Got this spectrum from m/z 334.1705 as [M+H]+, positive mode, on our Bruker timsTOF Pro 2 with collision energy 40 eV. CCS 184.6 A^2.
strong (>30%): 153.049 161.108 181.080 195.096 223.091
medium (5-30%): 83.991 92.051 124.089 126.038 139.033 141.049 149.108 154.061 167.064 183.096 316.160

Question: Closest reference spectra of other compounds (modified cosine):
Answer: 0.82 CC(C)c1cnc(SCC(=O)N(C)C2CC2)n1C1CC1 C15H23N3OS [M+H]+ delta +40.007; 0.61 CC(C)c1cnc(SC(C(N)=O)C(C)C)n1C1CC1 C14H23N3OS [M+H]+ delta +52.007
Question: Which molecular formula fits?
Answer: C16H23N5OS
Question: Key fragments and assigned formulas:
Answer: 223.091 C11H15N2OS+; 195.096 C10H15N2S+; 183.096 C9H15N2S+; 181.080 C9H13N2S+; 153.049 C7H9N2S+
Question: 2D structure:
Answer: Cc1n[nH]c(C)c1NC(=O)CSc1ncc(C(C)C)n1C1CC1
